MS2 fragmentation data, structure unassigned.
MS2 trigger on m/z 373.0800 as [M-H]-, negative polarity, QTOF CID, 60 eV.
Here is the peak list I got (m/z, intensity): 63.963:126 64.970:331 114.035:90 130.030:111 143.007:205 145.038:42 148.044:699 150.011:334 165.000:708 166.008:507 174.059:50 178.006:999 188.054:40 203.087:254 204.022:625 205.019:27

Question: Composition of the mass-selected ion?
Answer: C16H19ClFN2O3S-
Question: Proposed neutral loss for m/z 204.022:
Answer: C5H12FNO2S
Question: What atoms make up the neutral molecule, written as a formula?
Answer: C16H20ClFN2O3S
Question: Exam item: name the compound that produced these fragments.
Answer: 1-[2-(2-chloro-6-fluorophenyl)acetyl]-N-cyclopentylazetidine-3-sulfonamide
Question: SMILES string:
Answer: O=C(Cc1c(F)cccc1Cl)N1CC(S(=O)(=O)NC2CCCC2)C1
